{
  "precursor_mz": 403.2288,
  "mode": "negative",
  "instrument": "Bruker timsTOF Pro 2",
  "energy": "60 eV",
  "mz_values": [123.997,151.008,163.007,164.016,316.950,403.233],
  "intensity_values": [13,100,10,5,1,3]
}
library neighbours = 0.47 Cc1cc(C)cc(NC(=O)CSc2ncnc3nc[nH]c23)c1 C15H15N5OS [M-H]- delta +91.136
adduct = [M-H]-
formula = C20H32N6OS
fragments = 163.007 C6H3N4S-; 151.008 C5H3N4S-
smiles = CN(C)C(C)(C)C(=O)NC1CCC(C)(C)CC1CNc1ncnc2scnc12
